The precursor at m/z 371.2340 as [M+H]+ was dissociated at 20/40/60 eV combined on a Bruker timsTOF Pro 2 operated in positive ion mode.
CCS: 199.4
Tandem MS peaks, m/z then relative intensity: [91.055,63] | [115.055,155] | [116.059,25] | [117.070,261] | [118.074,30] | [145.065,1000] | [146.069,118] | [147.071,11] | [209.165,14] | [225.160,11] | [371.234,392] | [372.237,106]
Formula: C22H30N2O3
Smiles: N1(C(=O)C2CCN(C(=O)c3ccc4c(c3)CCC4)CC2)CC(C)OC(C)C1
